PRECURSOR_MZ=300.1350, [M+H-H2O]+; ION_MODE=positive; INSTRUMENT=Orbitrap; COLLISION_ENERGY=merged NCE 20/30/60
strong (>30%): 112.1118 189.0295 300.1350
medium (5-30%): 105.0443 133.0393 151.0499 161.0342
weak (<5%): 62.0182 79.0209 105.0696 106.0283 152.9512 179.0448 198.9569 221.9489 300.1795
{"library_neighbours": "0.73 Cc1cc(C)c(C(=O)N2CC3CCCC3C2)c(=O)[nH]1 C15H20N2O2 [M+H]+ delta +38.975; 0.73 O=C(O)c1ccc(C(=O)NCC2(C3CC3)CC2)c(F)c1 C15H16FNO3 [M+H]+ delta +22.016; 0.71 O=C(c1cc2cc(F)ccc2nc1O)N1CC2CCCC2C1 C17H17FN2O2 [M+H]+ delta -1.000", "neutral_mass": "317.1376", "formula": "C16H19N3O4", "fragments": "189.0295 C9H5N2O3+; 161.0342 C8H5N2O2+; 112.1118 C7H14N+", "smiles": "CC(C)(O)C1CCCN1C(=O)c1ccc2[nH]c(=O)c(=O)[nH]c2c1"}
